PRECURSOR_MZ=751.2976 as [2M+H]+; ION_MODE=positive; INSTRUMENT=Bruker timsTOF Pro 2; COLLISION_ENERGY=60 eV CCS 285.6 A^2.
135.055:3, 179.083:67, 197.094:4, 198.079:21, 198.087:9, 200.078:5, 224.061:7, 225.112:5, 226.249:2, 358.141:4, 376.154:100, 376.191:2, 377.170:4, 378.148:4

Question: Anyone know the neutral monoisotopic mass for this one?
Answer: 375.1462
Question: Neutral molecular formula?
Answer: C18H22ClN5O2
Question: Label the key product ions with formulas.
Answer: 198.079 C9H13ClN3+, 135.055 C7H7N2O+
Question: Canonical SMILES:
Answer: CC1Cc2c(C(=O)N3CCC(c4ncc(Cl)cn4)CC3)n[nH]c2C(C)O1
